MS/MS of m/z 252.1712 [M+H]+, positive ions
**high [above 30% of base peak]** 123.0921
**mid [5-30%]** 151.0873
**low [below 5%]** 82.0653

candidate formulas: C13H21N3O2 (+2.2 ppm), C10H22FN3O3 (-2.4 ppm), C11H26NO3P (-4.4 ppm), C12H26ClNO2 (-5.1 ppm); 5 CHNOPSFCl formulas within 10 ppm
formula: C13H21N3O2
smiles: Cc1nn(C)c(C)c1CC(=O)NCC1CCCO1
instrument: Bruker timsTOF Pro 2
collision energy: 40 eV
ccs: 164.9
